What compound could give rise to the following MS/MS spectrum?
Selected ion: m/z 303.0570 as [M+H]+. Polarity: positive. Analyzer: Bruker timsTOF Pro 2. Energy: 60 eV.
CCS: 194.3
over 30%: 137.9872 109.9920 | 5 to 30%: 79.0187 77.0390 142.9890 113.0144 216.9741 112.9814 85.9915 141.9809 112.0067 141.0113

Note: [M+H]+ assumed; M = 303.0570 - 1.0073 = 302.0497 Da.
Accurate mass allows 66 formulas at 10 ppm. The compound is C12H15ClN2O3S (+1.8 ppm, 6 rings plus double bonds).
What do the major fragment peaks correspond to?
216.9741 C8H6ClO3S+, loss of C4H10N2
137.9872 C7H3ClO+, loss of C5H13N2O2S
113.0144 C6H6Cl+, loss of C6H10N2O3S
79.0187 C5H3O+, loss of C7H13ClN2O2S
77.0390 C6H5+, loss of C6H11ClN2O3S; phenyl
Parts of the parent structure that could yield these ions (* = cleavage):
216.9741 *C(=O)c1cc(S(C)(=O)=O)ccc1Cl
137.9872 *C(=O)c1cc(*)ccc1Cl
113.0144 *c1ccc(Cl)c(*)c1
Structure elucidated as CS(=O)(=O)c1ccc(Cl)c(C(=O)N2CCNCC2)c1; its formula is C12H15ClN2O3S.
